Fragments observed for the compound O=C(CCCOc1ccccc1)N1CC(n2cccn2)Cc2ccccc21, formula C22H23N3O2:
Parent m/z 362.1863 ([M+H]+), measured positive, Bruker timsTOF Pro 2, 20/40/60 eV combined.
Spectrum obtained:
+++ (>30%): 362.1871 268.1453 200.1161 163.0762 132.0815. ++ (5-30%): 145.0656 130.0659 117.0707 117.0581 115.0548 107.0498 77.0394 69.0346. + (<5%): 294.1498 158.0610 132.0455 127.0548 105.0706 95.0498 91.0548.
CCS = 176.4
